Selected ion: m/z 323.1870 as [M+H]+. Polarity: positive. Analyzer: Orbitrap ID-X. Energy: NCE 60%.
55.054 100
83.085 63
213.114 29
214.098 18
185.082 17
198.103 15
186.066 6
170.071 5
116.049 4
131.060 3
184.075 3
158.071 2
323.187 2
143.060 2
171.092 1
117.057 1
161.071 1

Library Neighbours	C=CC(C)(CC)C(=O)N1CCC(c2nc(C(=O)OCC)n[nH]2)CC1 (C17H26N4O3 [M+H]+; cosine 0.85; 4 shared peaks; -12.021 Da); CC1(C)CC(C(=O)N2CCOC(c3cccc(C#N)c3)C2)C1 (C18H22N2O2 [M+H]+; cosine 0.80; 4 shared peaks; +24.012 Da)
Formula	C19H22N4O
Groups	benzene ring, pyrazole
Smiles	CCn1nccc1-c1cccc(-c2noc(C3CCCCC3)n2)c1
